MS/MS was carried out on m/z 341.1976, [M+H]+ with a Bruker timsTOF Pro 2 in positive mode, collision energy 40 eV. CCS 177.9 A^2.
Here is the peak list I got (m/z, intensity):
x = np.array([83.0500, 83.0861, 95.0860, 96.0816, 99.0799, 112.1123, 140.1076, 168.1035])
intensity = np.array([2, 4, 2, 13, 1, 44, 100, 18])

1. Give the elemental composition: C19H24N4O2
2. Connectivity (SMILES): N(C(=O)CN1CCCCCCC1=O)c1c(C)n[nH]c1-c1ccccc1
